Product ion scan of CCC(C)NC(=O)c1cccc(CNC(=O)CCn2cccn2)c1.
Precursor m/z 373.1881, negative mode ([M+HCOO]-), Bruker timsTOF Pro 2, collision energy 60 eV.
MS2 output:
INTENSE (above 30% of base peak): 67.030
MODERATE (5-30%): 160.075 / 232.114
FAINT (below 5%): 160.082
Ion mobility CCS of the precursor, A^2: 189.8
